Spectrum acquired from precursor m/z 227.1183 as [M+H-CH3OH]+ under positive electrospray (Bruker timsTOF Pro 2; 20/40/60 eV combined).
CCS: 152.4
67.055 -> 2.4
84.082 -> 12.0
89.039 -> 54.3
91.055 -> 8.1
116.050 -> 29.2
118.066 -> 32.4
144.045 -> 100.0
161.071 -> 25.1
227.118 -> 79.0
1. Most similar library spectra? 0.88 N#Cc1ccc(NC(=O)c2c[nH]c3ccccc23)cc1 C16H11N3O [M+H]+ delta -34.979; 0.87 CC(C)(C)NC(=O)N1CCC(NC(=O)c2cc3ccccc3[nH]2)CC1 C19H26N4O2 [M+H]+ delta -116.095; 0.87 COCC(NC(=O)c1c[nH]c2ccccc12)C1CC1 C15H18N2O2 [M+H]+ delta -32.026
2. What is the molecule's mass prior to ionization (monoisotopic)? 258.1368
3. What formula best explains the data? C15H18N2O2
4. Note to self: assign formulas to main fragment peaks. 161.071 C9H9N2O+; 144.045 C9H6NO+; 118.066 C8H8N+; 116.050 C8H6N+; 84.082 C5H10N+
5. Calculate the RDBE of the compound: 8
6. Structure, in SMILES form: COC1CCCC1NC(=O)c1cc2ccccc2[nH]1
